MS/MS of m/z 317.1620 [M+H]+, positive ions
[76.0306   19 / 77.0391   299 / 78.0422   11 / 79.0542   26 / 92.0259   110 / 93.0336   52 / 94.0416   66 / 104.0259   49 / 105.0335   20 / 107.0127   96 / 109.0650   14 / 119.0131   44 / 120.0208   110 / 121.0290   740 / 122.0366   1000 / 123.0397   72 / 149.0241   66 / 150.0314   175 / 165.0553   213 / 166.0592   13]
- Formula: C16H20N4O3
- Precursor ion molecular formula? C16H21N4O3+
- What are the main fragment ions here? 165.0553 C9H9O3+, 149.0241 C8H5O3+, 122.0366 C5H4N3O+, 121.0290 C7H5O2+, 120.0208 C5H2N3O+, 94.0416 C4H4N3+, 92.0259 C4H2N3+, 77.0391 C6H5+
- Motif-indicating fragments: 77.0391 = phenyl
- Translate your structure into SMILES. COc1cccc(C(=O)N2CCCCC2c2nc[nH]n2)c1OC
- Chemical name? 1-(2,3-dimethoxybenzoyl)-2-(1H-1,2,4-triazol-3-yl)piperidine
- Instrument: Bruker timsTOF Pro 2
- Which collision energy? 60 eV
- Collision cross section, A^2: 170.8
